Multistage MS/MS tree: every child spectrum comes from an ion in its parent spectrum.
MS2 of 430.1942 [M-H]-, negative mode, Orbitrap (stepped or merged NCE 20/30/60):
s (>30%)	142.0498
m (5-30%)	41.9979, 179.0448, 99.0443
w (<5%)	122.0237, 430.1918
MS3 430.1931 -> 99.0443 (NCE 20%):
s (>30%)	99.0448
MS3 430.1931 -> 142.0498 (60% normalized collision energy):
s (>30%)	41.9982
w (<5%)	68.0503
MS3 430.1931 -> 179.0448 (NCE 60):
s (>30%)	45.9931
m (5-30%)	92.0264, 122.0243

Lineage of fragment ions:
C23H26F2N3O3- -(C18H19F2N3O)-> C5H7O2-
C23H26F2N3O3- -(C17H18F2N2)-> C6H8NO3-
Deduce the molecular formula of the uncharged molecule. C23H27F2N3O3. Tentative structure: CC(C)C(NC(=O)N1CCN(C(c2ccc(F)cc2)c2ccc(F)cc2)CC1)C(=O)O.
